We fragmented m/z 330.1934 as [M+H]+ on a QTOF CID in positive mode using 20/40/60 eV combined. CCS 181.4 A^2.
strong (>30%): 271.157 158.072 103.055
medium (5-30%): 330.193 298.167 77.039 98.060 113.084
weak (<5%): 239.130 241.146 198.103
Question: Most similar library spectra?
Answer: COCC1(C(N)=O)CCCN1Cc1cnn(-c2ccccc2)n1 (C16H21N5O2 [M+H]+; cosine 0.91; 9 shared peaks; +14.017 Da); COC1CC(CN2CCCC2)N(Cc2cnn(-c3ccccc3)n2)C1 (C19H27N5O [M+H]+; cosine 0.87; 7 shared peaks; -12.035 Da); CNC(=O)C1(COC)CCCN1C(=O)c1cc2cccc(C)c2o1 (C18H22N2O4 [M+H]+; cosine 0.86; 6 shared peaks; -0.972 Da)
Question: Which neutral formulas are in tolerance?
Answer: C17H23N5O2 (+2.9 ppm), C11H25F2N5O4 (-4.1 ppm), C11H28ClN5O4 (+9.5 ppm); 25 CHNOPSFCl formulas within 10 ppm
Question: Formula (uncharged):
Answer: C17H23N5O2
Question: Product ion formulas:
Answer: 298.167 C16H20N5O+; 271.157 C15H19N4O+; 158.072 C9H8N3+; 98.060 C5H8NO+; 77.039 C6H5+
Question: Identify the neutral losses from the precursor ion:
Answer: CH4O (methanol) to 298.167
Question: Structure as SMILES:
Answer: CNC(=O)C1(COC)CCCN1Cc1cnn(-c2ccccc2)n1
